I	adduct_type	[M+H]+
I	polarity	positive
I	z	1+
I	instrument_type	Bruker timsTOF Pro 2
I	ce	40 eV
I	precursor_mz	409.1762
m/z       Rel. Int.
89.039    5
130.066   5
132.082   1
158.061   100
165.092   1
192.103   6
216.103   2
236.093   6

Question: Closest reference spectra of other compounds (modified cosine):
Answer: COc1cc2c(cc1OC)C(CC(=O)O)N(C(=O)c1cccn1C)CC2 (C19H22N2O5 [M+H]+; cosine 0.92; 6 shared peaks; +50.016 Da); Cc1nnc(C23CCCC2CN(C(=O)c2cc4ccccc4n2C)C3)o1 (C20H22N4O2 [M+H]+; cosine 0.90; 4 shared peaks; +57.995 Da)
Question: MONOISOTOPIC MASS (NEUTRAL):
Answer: 408.1685
Question: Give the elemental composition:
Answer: C23H24N2O5
Question: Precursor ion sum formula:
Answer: C23H25N2O5+
Question: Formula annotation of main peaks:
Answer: 236.093 C12H14NO4+, 192.103 C11H14NO2+, 158.061 C10H8NO+
Question: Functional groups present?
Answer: carboxylic acid; amide; methoxy; benzene ring; indole
Question: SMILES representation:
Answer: COc1cc2c(cc1OC)C(CC(=O)O)N(C(=O)c1cc3ccccc3n1C)CC2
